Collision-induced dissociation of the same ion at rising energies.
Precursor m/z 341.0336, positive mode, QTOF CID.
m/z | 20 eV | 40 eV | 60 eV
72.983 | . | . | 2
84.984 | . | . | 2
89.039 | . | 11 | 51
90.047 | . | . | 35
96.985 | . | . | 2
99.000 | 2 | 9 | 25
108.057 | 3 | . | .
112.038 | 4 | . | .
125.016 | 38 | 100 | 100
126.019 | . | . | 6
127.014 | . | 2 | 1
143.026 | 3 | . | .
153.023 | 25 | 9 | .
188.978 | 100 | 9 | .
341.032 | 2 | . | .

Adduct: [M+H]+
Formula: C12H12ClF3N2O2S
Smiles: Cc1ccc(Cl)c(S(=O)(=O)N(CCC#N)CC(F)(F)F)c1
